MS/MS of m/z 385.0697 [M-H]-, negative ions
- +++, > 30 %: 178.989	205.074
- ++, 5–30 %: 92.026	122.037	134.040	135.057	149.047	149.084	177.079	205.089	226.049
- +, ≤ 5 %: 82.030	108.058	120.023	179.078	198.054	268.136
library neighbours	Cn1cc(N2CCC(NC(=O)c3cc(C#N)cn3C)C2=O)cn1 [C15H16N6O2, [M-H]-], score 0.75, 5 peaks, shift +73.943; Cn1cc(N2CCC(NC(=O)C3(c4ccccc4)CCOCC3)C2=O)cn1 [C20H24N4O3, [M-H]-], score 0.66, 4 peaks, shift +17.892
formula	C16H14ClF3N4O2
fragments	205.074 C9H9N4O2-, 178.989 C7H3ClF3-, 149.084 C7H9N4-, 149.047 C6H5N4O-, 92.026 C4H2N3-
smiles	c1(C(=O)NC2CCN(c3cnn(C)c3)C2=O)ccc(C(F)(F)F)cc1Cl
instrument	Bruker timsTOF Pro 2
collision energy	40 eV
ccs	189.7
